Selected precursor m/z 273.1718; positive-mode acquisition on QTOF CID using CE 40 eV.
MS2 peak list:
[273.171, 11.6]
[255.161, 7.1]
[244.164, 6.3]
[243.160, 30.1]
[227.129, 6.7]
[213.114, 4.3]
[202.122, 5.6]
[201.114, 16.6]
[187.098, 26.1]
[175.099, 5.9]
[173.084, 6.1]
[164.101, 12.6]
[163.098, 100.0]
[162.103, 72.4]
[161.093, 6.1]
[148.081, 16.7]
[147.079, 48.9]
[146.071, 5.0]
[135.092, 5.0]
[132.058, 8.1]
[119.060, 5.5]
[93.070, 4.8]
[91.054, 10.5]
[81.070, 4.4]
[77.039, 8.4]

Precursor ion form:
[M+H]+
Formula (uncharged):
C15H20N4O
SMILES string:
n1c(C)c2c(NC3CCOC3C3CC3)ccnc2n1C
